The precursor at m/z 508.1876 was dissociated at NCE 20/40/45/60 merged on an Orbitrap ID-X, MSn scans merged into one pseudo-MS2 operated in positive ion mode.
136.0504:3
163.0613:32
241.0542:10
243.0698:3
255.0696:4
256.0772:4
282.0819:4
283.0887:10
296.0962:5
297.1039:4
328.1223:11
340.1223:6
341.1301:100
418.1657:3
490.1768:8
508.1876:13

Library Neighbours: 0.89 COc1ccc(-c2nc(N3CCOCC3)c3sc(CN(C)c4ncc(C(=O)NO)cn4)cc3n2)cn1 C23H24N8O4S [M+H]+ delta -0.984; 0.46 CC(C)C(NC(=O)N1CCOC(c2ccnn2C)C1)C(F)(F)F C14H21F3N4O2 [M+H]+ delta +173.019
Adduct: [M+H]+
Neutral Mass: 507.1801
Formula: C23H25N9O3S
Smiles: CNc1ccc(-c2nc(N3CCOCC3)c3sc(CN(C)c4ncc(C(=O)NO)cn4)cc3n2)cn1
